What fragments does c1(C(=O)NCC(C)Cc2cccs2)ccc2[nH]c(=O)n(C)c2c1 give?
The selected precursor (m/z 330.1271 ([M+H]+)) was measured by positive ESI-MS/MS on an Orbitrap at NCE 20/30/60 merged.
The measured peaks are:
+++, over 30% | 165.0656, 175.0503 [C9H7N2O2+]
++, 5 to 30% | 97.0103 [C5H5S+], 119.0600 [C7H7N2+], 147.0550 [C8H7N2O+]
+, up to 5% | 149.0708 [C8H9N2O+], 330.1275 [C17H20N3O2S+]
